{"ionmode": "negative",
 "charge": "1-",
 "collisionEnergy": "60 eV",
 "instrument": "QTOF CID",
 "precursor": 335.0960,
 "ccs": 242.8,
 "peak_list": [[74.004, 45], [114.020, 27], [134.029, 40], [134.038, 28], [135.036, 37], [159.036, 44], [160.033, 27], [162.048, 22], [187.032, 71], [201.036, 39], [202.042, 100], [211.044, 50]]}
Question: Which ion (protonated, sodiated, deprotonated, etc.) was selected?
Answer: [M-H]-
Question: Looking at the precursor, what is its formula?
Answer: C15H13F2N4O3-
Question: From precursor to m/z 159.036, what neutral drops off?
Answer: C6H9FN2O3
Question: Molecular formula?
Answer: C15H14F2N4O3
Question: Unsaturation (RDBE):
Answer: 10
Question: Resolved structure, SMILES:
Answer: O=C(O)c1cn[nH]c1C1CCCCN1C(=O)c1ncc(F)cc1F
